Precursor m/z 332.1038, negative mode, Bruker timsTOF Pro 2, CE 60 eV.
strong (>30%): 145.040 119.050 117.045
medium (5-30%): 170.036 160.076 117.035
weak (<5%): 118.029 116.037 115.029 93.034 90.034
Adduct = [M-H]-
Formula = C19H15N3O3
Rdbe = 14
Smiles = c1ccc2oc(C(C)NC(=O)c3n[nH]c4ccccc4c3=O)cc2c1
